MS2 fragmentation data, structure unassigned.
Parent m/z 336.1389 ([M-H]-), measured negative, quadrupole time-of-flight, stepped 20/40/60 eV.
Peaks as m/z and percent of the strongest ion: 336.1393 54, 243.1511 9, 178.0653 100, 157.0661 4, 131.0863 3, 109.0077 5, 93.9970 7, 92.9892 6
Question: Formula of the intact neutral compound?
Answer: C16H23N3O3S
Question: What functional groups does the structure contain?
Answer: amide; sulfonamide; benzene ring; piperazine
Question: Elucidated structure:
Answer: CNS(=O)(=O)N1CCN(C(=O)Cc2ccc3c(c2)CCC3)CC1
